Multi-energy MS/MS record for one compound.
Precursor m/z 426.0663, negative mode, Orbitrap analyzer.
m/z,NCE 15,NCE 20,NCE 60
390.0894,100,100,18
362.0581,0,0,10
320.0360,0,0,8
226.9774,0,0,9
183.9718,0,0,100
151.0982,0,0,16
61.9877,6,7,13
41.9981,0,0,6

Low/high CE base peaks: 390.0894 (C18H18Cl2N5O-) / 183.9718 (C8H4Cl2N-).
Q: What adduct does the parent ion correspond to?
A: [M+Cl]-
Q: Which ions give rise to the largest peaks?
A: 390.0894 C18H18Cl2N5O-; 183.9718 C8H4Cl2N-; 151.0982 C7H11N4-
Q: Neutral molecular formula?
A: C18H19Cl2N5O
Q: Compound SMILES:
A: CCn1cnnc1C1CCN(C(=O)c2cc3c(Cl)c(Cl)ccc3[nH]2)CC1
